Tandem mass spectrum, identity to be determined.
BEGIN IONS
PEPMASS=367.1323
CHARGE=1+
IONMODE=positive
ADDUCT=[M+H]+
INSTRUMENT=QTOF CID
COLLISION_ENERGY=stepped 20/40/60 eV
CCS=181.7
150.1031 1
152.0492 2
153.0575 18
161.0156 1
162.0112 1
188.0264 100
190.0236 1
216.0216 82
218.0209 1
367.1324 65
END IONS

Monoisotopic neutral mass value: 366.1247
Precursor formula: C20H20ClN4O+
Assign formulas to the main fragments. 216.0216 C12H7ClNO+; 188.0264 C11H7ClN+; 153.0575 C11H7N+
Loss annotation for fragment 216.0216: C8H13N3
Formula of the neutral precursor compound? C20H19ClN4O
Structure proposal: O=C(c1cc(-c2ccccn2)ccc1Cl)N1CCCC(c2ccn[nH]2)C1
